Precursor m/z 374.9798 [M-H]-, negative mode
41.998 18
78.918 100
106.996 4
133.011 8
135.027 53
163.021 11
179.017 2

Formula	C16H13BrN2O2S
Fragments	163.021 C9H7OS-; 135.027 C8H7S-; 133.011 C8H5S-; 78.918 Br-; 41.998 CNO-
Diagnostic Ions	78.918 = bromide, 41.998 = cyanate
Smiles	O=C(NCC(c1ccsc1)c1ccco1)c1cncc(Br)c1
Name	5-bromo-N-[2-(furan-2-yl)-2-(thiophen-3-yl)ethyl]pyridine-3-carboxamide
Instrument	Orbitrap ID-X
Collision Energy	NCE 60
